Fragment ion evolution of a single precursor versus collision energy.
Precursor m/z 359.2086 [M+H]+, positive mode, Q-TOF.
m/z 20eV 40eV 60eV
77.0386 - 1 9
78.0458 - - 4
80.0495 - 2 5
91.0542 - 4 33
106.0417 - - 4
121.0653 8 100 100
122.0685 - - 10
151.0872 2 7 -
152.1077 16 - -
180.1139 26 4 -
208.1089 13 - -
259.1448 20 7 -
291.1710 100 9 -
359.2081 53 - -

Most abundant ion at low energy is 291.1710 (C16H23N2O3+); at high energy it is 121.0653 (C8H9O+).
{"fragments": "291.1710 C16H23N2O3+; 259.1448 C15H19N2O2+; 208.1089 C10H14N3O2+; 180.1139 C9H14N3O+; 152.1077 C9H14NO+; 121.0653 C8H9O+; 91.0542 C7H7+", "formula": "C19H26N4O3", "smiles": "COc1cccc(CN(C)C(=O)CN2CC(OC)CC2c2ncc[nH]2)c1"}
